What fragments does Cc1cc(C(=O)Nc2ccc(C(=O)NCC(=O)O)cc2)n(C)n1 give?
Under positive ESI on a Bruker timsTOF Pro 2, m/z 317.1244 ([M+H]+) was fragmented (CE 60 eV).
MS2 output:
strong (>30%): 123.056 [C6H7N2O+]
medium (5-30%): 103.018 [C7H3O+] 90.034 [C6H4N+]
weak (<5%): 146.025 [C8H4NO2+] 121.028 119.060 [C7H7N2+] 97.077 [C5H9N2+] 93.034 75.022 [C6H3+]
CCS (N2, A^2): 187.2
